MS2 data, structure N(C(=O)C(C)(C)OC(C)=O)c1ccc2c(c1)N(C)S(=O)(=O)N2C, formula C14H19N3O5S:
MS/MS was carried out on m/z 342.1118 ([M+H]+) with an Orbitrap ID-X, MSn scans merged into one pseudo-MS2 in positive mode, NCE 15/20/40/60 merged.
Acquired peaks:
43.018   9
59.049   15
108.081   17
129.054   16
133.076   16
147.092   9
149.107   33
175.087   30
177.102   24
189.102   8
190.110   10
190.134   11
202.098   7
218.129   8
254.096   7
282.091   100
